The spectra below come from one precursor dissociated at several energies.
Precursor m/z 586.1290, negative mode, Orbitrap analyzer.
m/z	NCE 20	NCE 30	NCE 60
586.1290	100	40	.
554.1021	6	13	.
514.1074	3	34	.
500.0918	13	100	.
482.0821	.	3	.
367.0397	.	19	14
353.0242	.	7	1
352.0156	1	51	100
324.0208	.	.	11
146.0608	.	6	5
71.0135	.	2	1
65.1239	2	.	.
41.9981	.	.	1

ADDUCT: [M-H]-
FORMULA: C32H27Cl2N3O4
CLASS: Organoheterocyclic compounds > Azoles > Pyrazoles
SMILES: COc1ccc2cc(-c3cc(-c4cc(Cl)cc(Cl)c4)nn3C(C)c3ccc(C(=O)NCCC(=O)O)cc3)ccc2c1
